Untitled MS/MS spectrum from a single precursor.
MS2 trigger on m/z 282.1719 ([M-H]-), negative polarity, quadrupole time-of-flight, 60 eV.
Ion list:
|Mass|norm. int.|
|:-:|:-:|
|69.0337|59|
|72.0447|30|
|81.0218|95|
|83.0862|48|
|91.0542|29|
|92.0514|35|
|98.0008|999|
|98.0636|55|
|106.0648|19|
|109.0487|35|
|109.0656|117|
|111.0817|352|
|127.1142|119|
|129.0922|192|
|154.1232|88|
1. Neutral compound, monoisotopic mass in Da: 283.1784
2. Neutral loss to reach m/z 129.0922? C8H11NO2
3. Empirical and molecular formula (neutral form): C15H25NO4
4. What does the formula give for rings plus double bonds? 4
5. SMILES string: C(C)(C)CC(CC(=O)O)C(=O)N1CCOCC2(CC2)C1
